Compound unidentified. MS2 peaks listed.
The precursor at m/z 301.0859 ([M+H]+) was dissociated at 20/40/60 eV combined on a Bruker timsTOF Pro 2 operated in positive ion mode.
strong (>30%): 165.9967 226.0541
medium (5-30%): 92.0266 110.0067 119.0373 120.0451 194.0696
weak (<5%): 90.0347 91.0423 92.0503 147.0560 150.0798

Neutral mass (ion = [M+H]+): 301.0859 - 1.0073 = 300.0786 Da.
formula_candidates=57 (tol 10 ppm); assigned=C12H16N2O5S; error=+2.1 ppm; rdbe=6
Fragment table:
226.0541 C10H12NO3S+, loss of glycine (C2H5NO2)
194.0696 C9H10N2O3+, loss of C3H7O2S
165.9967 C7H4NO2S+, loss of C5H13NO3
120.0451 C7H6NO+, loss of C5H11NO4S
119.0373 C7H5NO+, loss of C5H12NO4S
Structural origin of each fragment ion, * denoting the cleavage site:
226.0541 *C(=O)c1ccccc1NS(=O)(=O)CCC
194.0696 *Nc1ccccc1C(=O)NCC(=O)O
165.9967 *CS(=O)(=O)Nc1ccccc1*
Annotation: CCCS(=O)(=O)Nc1ccccc1C(=O)NCC(=O)O, C12H16N2O5S
